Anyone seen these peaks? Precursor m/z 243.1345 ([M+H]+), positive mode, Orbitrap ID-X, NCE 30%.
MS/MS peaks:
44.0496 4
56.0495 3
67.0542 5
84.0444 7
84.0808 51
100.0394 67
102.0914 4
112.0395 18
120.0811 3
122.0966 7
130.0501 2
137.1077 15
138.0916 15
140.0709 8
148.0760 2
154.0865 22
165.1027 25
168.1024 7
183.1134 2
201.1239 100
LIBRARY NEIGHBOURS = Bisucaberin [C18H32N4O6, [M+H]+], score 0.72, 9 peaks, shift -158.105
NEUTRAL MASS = 242.1267
FORMULA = C11H18N2O4
CLASS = Carboxylic acids and derivatives / Carboxylic acid derivatives
SMILES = CC(=O)N(O)CCCCCN1C(=O)CCC1=O
NAME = UNII-73HDP58ZFK
